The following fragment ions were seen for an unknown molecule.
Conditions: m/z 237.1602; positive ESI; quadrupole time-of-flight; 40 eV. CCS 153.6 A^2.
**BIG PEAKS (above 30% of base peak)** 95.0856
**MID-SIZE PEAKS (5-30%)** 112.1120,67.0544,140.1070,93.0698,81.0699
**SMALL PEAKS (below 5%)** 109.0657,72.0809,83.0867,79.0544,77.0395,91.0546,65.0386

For [M+H-CH3OH]+ the neutral molecule weighs 237.1602 + 31.0189 = 268.1791.
Within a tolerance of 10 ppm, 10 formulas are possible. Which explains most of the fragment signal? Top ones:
C7H24N8OS -0.9 ppm, 25%
C14H24N2O3 +1.7 ppm, 100%
C8H25N6O2P +5.5 ppm, 89%
C7H21FN8O2 +7.4 ppm, 32%
Note: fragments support C14H24N2O3 best. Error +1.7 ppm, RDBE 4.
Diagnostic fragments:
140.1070 C8H14NO+, loss of C5H7NO
112.1120 C7H14N+, loss of C6H7NO2
95.0856 C7H11+, loss of C6H10N2O2
93.0698 C7H9+, loss of C6H12N2O2
67.0544 C5H7+, loss of C8H14N2O2
Q: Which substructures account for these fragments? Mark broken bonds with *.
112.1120 *NCC1(*)CCCCC1
95.0856 *CC1(*)CCCCC1
93.0698 *CC1(*)CCCCC1
67.0544 *CCCCC*
With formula C14H24N2O3, the structure that explains the spectrum is C=CC(C)NC(=O)NCC1(C(=O)OC)CCCCC1.
